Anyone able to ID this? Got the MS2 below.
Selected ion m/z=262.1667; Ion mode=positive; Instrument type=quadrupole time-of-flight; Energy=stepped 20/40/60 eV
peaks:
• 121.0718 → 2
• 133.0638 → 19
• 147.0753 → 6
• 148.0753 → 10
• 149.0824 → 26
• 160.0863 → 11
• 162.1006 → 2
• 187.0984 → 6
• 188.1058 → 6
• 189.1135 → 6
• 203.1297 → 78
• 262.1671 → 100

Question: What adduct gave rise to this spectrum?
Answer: [M+H]+
Question: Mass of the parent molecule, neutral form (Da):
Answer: 261.1590
Question: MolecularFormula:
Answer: C13H19N5O
Question: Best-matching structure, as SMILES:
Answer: CNC(=O)C(Nc1ccnc2c1cnn2C)C(C)C
